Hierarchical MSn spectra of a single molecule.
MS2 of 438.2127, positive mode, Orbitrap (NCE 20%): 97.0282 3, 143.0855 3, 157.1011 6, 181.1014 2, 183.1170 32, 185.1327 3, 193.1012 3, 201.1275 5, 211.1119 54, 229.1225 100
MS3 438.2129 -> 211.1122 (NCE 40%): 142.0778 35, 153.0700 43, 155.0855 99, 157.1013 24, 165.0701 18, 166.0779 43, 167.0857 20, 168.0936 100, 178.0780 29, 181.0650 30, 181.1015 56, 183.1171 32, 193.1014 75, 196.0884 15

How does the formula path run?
C22H32NO8+ -(C7H17NO7)-> C15H15O+
- Selected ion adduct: [M+NH4]+
- Assigned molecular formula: C22H28O8
- What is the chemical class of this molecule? Prenol lipids
- Natural-product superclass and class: Terpenoids > Sesquiterpenoids > Germacrane sesquiterpenoids
- Proposed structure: C=C1C(=O)OC2C=C(C)C(OC(C)=O)CC=C(C)CC(OC(=O)C(=CCO)CO)C12
- Organism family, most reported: Asteraceae
